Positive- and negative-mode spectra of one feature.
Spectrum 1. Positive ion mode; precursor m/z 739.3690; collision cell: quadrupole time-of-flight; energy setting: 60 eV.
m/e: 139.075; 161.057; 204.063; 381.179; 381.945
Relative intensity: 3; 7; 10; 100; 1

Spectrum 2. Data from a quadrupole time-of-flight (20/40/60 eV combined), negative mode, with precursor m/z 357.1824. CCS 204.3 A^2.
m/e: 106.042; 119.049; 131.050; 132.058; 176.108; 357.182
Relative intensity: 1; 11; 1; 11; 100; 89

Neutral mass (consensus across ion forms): 358.1899 from 739.3690 as [2M+Na]+, 358.1897 from 357.1824 as [M-H]-
Formula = C20H26N2O4
Fragments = from the [M-H]- precursor, 176.108 C11H14NO-; 132.058 C9H8O-; 119.049 C8H7O-
Smiles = COCC(NC(=O)N1CCC(c2ccc(O)cc2)CC1)c1ccc(C)o1
